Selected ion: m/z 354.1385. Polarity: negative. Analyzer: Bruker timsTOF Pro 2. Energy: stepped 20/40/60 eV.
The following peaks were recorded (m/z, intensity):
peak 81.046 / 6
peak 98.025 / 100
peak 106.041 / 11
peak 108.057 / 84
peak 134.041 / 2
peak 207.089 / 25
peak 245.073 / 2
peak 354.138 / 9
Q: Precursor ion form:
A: [M-H]-
Q: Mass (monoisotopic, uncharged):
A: 355.1445
Q: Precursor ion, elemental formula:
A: C18H17FN5O2-
Q: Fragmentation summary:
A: 207.089 C9H11N4O2-, 108.057 C5H6N3-, 106.041 C5H4N3-, 98.025 C4H4NO2-
Q: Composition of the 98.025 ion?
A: C4H4NO2-
Q: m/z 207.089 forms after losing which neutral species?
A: C9H6FN
Q: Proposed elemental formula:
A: C18H18FN5O2
Q: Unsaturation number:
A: 12
Q: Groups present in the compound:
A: amide, benzene ring, indole, pyrazole, aryl fluoride
Q: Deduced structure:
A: CC(=O)NC(Cc1c[nH]c2cc(F)ccc12)C(=O)N1CCn2nccc21
